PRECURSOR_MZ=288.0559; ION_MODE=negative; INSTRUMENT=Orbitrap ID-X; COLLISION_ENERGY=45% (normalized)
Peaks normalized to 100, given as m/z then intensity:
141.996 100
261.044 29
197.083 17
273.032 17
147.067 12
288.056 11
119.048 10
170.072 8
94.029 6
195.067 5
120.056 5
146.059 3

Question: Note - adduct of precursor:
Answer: [M-H]-
Question: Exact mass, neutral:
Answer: 289.0633
Question: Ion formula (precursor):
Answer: C12H10N5O2S-
Question: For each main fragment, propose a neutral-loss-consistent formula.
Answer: 273.032 C11H7N5O2S-, 147.067 C7H7N4-, 141.996 C5H4NO2S-
Question: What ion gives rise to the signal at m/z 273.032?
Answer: C11H7N5O2S-
Question: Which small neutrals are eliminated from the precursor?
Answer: CH3 (a methyl radical) to 273.032
Question: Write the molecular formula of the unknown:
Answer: C12H11N5O2S
Question: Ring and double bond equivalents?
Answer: 10
Question: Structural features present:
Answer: sulfonamide; pyridine; pyrazole; pyrimidine
Question: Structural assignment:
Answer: Cc1cnn2cc(NS(=O)(=O)c3cccnc3)cnc12
